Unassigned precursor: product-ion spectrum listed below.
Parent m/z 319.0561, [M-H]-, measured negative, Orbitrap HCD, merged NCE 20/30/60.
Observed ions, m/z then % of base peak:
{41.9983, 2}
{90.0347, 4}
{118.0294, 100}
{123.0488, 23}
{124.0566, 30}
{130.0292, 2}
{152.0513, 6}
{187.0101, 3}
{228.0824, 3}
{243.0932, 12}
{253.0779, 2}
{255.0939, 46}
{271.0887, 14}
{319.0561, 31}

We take [M-H]-, so the intact neutral weighs 319.0561 + 1.0073 = 320.0634 Da.
We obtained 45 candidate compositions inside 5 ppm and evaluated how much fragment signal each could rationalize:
C15H13FN2O3S +0.9 ppm, 100%
C12H14F2N2O4S -2.7 ppm, 94%
C9H14FN6O2PS +4.1 ppm, 82%
Assigned: C15H13FN2O3S; ppm error +0.9; rings + double bonds 10.
Assigned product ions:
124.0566 C7H7FN-, loss of C8H5NO3S
118.0294 C7H4NO-, loss of C8H8FNO2S
90.0347 C6H4N-, loss of C9H8FNO3S
Everything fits Fc1cc(NS(=O)(=O)Cc2noc3ccccc23)ccc1C, a C15H13FN2O3S molecule.
